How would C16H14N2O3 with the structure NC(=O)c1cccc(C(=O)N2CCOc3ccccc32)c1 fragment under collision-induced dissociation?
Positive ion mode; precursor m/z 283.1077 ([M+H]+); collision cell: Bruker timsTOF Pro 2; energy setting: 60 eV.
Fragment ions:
tall (above 30% of base peak): 75.023	103.019	92.050 | medium (5-30%): 120.045	65.039	148.040	74.015 | short (below 5%): 93.034	77.039
CCS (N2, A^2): 164.2
